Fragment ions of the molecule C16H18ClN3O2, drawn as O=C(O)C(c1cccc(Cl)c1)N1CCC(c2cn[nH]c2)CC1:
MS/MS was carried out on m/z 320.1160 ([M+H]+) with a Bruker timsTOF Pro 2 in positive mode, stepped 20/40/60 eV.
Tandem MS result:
77.0393 13
113.0160 13
125.0163 9
141.0107 17
152.1188 10
169.0056 9
274.1113 20
320.1166 100
